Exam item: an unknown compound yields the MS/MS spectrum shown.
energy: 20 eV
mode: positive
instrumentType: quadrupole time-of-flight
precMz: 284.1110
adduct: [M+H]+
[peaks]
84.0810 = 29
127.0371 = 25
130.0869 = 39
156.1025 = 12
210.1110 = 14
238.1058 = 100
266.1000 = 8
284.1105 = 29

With [M+H]+ as the ion type, we get M = 284.1110 - 1.0073 = 283.1037.
Mass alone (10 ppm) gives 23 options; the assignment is C11H16F3NO4, error +2.1 ppm, RDBE 3.
Which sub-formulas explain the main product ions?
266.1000 C11H15F3NO3+, loss of water (H2O)
238.1058 C10H15F3NO2+, loss of formic acid (or H2O + CO) (CH2O2)
210.1110 C9H15F3NO+, loss of C2H2O3
156.1025 C8H14NO2+, loss of C3H3F3O2
130.0869 C6H12NO2+, loss of C5H5F3O2
127.0371 C4H6F3O+, loss of C7H11NO3
84.0810 C5H10N+, loss of C6H7F3O4; tetrahydropyridinium (piperidine type)
Correct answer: CC(OCC(F)(F)F)C(=O)N1CCCCC1C(=O)O with formula C11H16F3NO4
